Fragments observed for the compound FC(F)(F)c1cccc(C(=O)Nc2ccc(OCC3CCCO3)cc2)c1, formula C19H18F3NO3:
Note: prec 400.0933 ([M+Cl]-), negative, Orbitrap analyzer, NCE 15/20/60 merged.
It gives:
61.988 22
134.024 469 C7H4NO2-
279.051 751 C14H8F3NO2-
364.117 999 C19H17F3NO3-
400.092 42
